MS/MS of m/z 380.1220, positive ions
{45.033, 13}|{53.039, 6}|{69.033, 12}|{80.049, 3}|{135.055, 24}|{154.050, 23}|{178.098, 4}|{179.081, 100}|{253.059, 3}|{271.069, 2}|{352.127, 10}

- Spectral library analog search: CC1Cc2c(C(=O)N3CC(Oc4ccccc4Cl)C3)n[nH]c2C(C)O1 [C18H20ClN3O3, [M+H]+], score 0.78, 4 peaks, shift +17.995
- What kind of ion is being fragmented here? [M+H]+
- Uncharged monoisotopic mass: 379.1144
- Assigned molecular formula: C18H16F3N3O3
- What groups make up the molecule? amide, lactam, benzene ring, piperazine, trifluoromethyl
- Best-matching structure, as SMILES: O=C1NCCN(C(=O)c2cc(C3CC3)on2)C1c1ccc(C(F)(F)F)cc1
- Instrument: Orbitrap ID-X, MSn scans merged into one pseudo-MS2
- Collision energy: stepped or merged NCE 20/30/40/60
